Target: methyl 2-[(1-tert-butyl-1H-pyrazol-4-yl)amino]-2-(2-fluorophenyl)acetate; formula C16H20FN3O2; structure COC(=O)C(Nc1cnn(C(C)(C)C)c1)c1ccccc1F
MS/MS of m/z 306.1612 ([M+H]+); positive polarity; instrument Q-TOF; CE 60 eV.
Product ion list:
83.049 87
109.045 100 C7H6F+
123.024 24 C7H4FO+
136.056 17 C8H7FN+
139.056 73 C8H8FO+
163.067 38
170.072 18 C10H8N3+
190.078 28 C10H9FN3+
CCS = 172.7
